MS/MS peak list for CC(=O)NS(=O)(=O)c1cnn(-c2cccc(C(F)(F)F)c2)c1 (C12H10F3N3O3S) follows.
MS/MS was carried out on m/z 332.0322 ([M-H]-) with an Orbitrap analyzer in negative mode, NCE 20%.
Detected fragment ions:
{44.9978, 6}
{211.0483, 26}
{290.0212, 14}
{332.0320, 100}
